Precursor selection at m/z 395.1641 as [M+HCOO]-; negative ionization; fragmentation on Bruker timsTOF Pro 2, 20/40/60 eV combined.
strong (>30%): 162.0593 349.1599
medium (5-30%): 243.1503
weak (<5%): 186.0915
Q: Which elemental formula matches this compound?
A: C18H26N2O3S
Q: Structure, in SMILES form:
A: CC(NC(=O)N1CC(C)S(=O)(=O)C(C)C1)c1cccc(C2CC2)c1
